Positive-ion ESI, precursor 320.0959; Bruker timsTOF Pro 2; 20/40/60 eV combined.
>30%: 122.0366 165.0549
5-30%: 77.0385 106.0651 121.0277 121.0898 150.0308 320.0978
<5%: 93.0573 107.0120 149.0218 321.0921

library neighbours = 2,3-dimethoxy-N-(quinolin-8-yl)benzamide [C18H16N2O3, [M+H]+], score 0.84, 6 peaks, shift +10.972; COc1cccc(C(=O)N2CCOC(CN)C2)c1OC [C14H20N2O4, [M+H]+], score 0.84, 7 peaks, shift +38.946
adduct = [M+H]+
candidate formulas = C13H18FNO5S (-1.1 ppm), C16H17NO4S (+2.5 ppm), C14H14FN5OS (-5.3 ppm); 58 CHNOPSFCl formulas within 10 ppm
formula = C16H17NO4S
fragments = 122.0366 C7H6O2+; 121.0277 C7H5O2+; 106.0651 C7H8N+
smiles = CCN(c1ccccc1)S(=O)(=O)c1cc(C(=O)O)ccc1C
